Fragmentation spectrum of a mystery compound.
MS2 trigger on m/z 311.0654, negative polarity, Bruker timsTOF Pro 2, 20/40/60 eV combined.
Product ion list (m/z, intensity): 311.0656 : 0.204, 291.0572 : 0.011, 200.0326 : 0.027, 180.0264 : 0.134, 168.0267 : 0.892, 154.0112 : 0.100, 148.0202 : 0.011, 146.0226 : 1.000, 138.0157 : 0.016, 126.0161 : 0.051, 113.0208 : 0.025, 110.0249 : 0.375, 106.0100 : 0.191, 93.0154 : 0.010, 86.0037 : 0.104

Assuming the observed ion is [M-H]-, M is 311.0654 + 1.0073 = 312.0727 Da.
Formula: C14H11F3N2O3, +1.6 ppm, RDBE 9 (one of 73 candidates at 10 ppm).
MS2 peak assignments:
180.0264 C9H4F2NO-, loss of C5H6FNO2
168.0267 C8H4F2NO-, loss of C6H6FNO2
154.0112 C7H2F2NO-, loss of C7H8FNO2
146.0226 C6H3F3N-, loss of C8H7NO3
126.0161 C6H2F2N-, loss of C8H8FNO3
110.0249 C5H4NO2-, loss of C9H6F3NO
106.0100 C6HFN-, loss of C8H9F2NO3
Fragments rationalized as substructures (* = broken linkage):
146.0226 *Nc1ccc(F)c(F)c1F
110.0249 *NC(=O)c1ccco1
Hence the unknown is N(CCC(=O)Nc1ccc(F)c(F)c1F)C(=O)c1ccco1, corresponding to C14H11F3N2O3.
